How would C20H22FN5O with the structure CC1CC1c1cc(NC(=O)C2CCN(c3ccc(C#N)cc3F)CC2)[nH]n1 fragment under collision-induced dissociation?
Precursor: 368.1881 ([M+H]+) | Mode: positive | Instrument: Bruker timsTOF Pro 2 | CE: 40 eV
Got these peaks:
MZ  Abundance  annotation
203.0984  100  C12H12FN2+
231.0935  63  C13H12FN2O+
213.0830  39  C13H10FN2+
138.1035  26
147.0360  13  C8H4FN2+
149.0516  13  C8H6FN2+
175.0667  12  C10H8FN2+
214.1346  7
203.0619  6  C11H8FN2O+
96.0562  5
187.0666  4  C11H8FN2+
135.0359  4  C7H4FN2+
92.0498  4  C6H6N+
161.0515  3  C9H6FN2+
201.0821  3  C12H10FN2+
150.1038  3
Collision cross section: 195.9
